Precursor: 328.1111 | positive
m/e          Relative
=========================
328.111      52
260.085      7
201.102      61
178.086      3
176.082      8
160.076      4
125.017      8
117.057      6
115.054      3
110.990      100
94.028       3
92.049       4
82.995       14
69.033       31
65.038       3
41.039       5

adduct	[M+H]+
formula	C17H17N3O2S
precursor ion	C17H18N3O2S+
fragments	201.102 C12H13N2O+; 110.990 C5H3OS+; 69.033 C4H5O+
smiles	CC(=NNC(=O)c1cccs1)c1cccc(NC(=O)C2CC2)c1
instrument	Orbitrap ID-X, MSn scans merged into one pseudo-MS2
collision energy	NCE 20/30/40/60 merged
